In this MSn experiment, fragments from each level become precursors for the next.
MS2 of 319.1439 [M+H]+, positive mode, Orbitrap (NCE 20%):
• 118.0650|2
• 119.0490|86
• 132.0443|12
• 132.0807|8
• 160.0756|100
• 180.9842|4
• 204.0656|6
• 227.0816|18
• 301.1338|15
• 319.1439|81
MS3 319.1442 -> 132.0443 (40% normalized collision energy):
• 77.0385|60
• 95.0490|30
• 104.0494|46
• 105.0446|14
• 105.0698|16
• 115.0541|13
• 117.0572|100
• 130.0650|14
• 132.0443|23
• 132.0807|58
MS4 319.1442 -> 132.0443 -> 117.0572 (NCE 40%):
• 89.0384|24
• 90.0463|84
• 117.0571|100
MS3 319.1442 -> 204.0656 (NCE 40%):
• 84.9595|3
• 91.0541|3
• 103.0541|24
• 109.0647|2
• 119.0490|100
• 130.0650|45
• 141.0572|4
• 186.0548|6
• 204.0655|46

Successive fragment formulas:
C20H19N2O2+ -(C12H13NO)-> C8H6NO+
{"formula": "C20H18N2O2", "smiles": "Cc1ccc(-c2cc(C(=O)N3CCCc4ccccc43)no2)cc1", "name": "1-{[5-(4-methylphenyl)-3-isoxazolyl]carbonyl}-1,2,3,4-tetrahydroquinoline"}
